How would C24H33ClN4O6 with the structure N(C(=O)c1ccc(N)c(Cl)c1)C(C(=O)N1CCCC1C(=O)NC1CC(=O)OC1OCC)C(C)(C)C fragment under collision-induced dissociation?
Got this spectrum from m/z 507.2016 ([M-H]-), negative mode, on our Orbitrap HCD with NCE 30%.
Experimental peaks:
mass | Rel. Int.
241.1191 | 100
265.0744 | 94
113.0720 | 58
379.1533 | 38
221.0848 | 33
99.0087 | 19
151.0876 | 18
195.0772 | 11
361.1428 | 5
213.0876 | 3
